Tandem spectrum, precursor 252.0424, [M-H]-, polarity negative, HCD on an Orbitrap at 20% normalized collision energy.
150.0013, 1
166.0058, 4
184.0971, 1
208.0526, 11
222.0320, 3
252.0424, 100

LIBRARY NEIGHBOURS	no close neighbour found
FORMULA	C12H12ClNO3
SMILES	O=C(O)C1CC(=O)N(Cc2ccccc2Cl)C1
